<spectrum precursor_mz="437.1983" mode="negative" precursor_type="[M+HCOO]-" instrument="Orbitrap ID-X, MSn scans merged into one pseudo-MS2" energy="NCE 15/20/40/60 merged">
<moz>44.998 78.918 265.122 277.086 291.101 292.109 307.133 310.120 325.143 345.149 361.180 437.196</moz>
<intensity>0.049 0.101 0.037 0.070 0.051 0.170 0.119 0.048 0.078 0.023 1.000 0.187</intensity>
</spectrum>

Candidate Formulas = C22H29FO5 (+0.5 ppm), C20H31F3O2S (+1.0 ppm), C18H34ClN2O3P (+1.4 ppm), C19H30F2O6 (-2.4 ppm); 39 CHNOPSFCl formulas within 5 ppm
Formula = C22H29FO5
Rdbe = 8
Class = Lipids and lipid-like molecules > Steroids and steroid derivatives > Hydroxysteroids
Smiles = CC1CC2C3CCC4=CC(=O)C=CC4(C)C3(F)C(O)CC2(C)C1(O)C(=O)CO
